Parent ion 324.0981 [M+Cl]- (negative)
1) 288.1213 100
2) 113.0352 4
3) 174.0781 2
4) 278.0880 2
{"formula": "C12H15N7O2", "fragments": "288.1213 C12H14N7O2-; 113.0352 C4H5N2O2-", "groups": "amide, primary amine, benzene ring", "smiles": "Cn1nnnc1-c1cccc(NC(=O)CNC(=O)CN)c1", "name": "2-amino-N-({[3-(1-methyl-1H-1,2,3,4-tetrazol-5-yl)phenyl]carbamoyl}methyl)acetamide", "instrument": "Orbitrap ID-X", "collision_energy": "NCE 20"}
